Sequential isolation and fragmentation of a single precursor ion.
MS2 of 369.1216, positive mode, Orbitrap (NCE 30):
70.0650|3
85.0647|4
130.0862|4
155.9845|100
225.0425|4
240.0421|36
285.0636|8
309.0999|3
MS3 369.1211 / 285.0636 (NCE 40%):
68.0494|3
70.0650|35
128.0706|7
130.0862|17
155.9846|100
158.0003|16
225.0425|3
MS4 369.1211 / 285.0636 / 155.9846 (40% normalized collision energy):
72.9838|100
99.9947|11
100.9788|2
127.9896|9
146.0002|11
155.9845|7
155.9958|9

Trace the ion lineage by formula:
C17H22ClN2O5+, minus C5H8O gives C12H14ClN2O4+, minus C6H11NO2 gives C6H3ClNO2+
adduct: [M+H]+
formula: C17H21ClN2O5
smiles: COC(=O)C1CCCN1C(=O)c1cnc(OC2CCOCC2)c(Cl)c1
